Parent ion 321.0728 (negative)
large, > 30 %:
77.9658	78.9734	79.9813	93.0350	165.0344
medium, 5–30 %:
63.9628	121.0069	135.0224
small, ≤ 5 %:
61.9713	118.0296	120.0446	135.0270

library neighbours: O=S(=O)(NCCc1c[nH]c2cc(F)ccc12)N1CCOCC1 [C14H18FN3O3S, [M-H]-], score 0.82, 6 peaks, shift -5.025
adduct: [M-H]-
neutral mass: 322.0799
candidate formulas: C12H16F2N2O4S (+0.6 ppm), C12H19FN2O3S2 (-6.3 ppm), C10H19ClF3N2O2P (-7.5 ppm), C10H15F5N2O2S (+8.2 ppm); 89 CHNOPSFCl formulas within 10 ppm
formula: C12H16F2N2O4S
rdbe: 5
groups: sulfonamide; benzene ring; morpholine
smiles: O=S(=O)(NCc1ccccc1OC(F)F)N1CCOCC1
instrument: Bruker timsTOF Pro 2
collision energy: 60 eV
ccs: 163.5
